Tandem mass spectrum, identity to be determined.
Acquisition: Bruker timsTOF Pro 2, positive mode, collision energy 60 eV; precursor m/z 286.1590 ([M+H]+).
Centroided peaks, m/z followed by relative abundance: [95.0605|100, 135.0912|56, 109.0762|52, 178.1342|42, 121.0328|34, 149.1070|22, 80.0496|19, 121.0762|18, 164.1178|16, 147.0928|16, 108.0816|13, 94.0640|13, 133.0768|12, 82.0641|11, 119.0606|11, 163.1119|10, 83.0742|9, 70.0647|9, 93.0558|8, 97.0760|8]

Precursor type [M+H]+; M(neutral) = 286.1590 - 1.0073 = 285.1517 Da.
Accurate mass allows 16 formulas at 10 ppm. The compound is C13H23N3O2S (+2.2 ppm, 4 rings plus double bonds).
Product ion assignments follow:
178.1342 C10H16N3+, loss of C3H8O2S
164.1178 C9H14N3+, loss of C4H10O2S
149.1070 C9H13N2+, loss of C4H11NO2S
135.0912 C8H11N2+, loss of C5H13NO2S
121.0762 C7H9N2+, loss of C6H15NO2S
121.0328 C4H9O2S+, loss of C9H15N3
109.0762 C6H9N2+, loss of C7H15NO2S
95.0605 C5H7N2+, loss of C8H17NO2S
80.0496 C5H6N+, loss of C8H18N2O2S
Fragmentation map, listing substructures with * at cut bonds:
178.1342 *CN1CCCC(c2cc(C)[nH]n2)C1
164.1178 *N1CCCC(c2cc(C)[nH]n2)C1
149.1070 *CCCC(C*)c1cc(C)[nH]n1
121.0328 *CCCS(C)(=O)=O
Verdict: Cc1cc(C2CCCN(CCCS(C)(=O)=O)C2)n[nH]1 (formula C13H23N3O2S).
